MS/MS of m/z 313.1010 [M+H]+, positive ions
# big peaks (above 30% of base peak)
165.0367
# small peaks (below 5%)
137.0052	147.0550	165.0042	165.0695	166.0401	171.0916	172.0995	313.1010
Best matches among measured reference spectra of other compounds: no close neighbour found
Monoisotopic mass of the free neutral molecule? 312.0932
Which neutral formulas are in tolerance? C12H19F3N2S2 (-1.4 ppm), C17H16N2O2S (+1.5 ppm), C14H20ClF3S (+3.5 ppm), C14H14F6O (-3.7 ppm); 28 CHNOPSFCl formulas within 5 ppm
Formula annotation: C17H16N2O2S
What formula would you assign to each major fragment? 165.0367 C9H9OS+
Q: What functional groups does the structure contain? amide; lactam; thioether; benzene ring
Canonical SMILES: c1cc(SCC)ccc1C(=O)N1CC(=O)Nc2ccccc21
Instrument: Orbitrap ID-X
Which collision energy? NCE 30
